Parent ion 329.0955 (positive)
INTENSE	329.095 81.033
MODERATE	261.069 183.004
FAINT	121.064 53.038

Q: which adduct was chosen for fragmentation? [M+H]+. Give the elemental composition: C17H16N2O3S. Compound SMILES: O1c2ccccc2OCC1CSc1nccn1Cc1ccco1. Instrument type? Orbitrap ID-X. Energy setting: 20% (normalized).
